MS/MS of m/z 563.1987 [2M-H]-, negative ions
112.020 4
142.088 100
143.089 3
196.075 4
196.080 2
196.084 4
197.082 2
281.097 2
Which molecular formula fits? C13H18N2O3S. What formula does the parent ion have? C26H35N4O6S2-. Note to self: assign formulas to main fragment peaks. 142.088 C7H12NO2-. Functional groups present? carboxylic acid; amide; piperidine; thiazole. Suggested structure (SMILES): Cc1nc(CC(=O)N2CCC(C(=O)O)CC2C)cs1. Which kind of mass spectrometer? Bruker timsTOF Pro 2. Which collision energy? 60 eV. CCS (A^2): 234.6.
